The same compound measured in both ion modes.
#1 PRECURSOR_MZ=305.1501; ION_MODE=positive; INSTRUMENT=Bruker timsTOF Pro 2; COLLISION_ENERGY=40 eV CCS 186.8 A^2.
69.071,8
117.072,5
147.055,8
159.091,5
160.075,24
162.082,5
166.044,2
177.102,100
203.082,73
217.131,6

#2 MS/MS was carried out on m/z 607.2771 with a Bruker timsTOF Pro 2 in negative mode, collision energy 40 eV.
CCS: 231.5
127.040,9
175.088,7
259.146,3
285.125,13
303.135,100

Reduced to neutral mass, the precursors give 304.1428 from 305.1501 as [M+H]+, 304.1422 from 607.2771 as [2M-H]-.
1. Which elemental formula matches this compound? C16H20N2O4
2. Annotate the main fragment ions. from the [M+H]+ precursor, 203.082 C11H11N2O2+, 177.102 C10H13N2O+, 160.075 C10H10NO+, 147.055 C8H7N2O+, 69.071 C5H9+
3. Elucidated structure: CC(C)(CC(=O)Nc1cccc(N2CCCC2=O)c1)C(=O)O
4. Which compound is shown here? 2,2-dimethyl-3-{[3-(2-oxopyrrolidin-1-yl)phenyl]carbamoyl}propanoic acid
